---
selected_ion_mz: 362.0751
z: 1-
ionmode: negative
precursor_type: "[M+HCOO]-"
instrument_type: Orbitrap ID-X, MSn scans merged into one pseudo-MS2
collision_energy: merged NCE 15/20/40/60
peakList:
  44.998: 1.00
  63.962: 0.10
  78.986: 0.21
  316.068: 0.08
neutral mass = 317.0756
formula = C13H19NO4S2
fragments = 316.068 C13H18NO4S2-; 78.986 CH3O2S-; 63.962 O2S-
rdbe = 5
smiles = c1(CS(=O)(=O)N2CCC(S(C)(=O)=O)C2)cccc(C)c1
